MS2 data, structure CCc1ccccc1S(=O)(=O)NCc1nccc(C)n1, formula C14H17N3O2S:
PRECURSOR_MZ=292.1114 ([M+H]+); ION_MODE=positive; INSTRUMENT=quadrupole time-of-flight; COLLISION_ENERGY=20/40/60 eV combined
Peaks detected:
m/z 292.1123 100 [C14H18N3O2S+] | 105.0706 58 [C8H9+] | 122.0722 34 [C6H8N3+] | 123.0799 34 | 77.0392 23 [C6H5+] | 103.0549 20 [C8H7+] | 79.0549 18 [C6H7+] | 95.0609 14 [C5H7N2+] | 274.1017 10 [C14H16N3OS+] | 226.1347 10 | 186.0342 9 | 130.0658 6 | 152.0287 5 | 256.0915 4 | 169.0326 3 [C8H9O2S+] | 94.0533 3 [C5H6N2+]
Collision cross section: 166.0
